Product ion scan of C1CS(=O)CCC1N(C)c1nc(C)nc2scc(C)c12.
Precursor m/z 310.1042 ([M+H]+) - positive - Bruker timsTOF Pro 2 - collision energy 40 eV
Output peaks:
- Small peaks: 310.105, 248.121, 232.090, 220.091, 163.033, 152.040, 138.037, 89.006, 65.039, 62.990
- Mid-size peaks: 196.072, 193.066, 192.059, 164.040, 153.049, 138.025, 117.037
- Big peaks: 194.075, 99.026
CCS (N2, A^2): 171.7
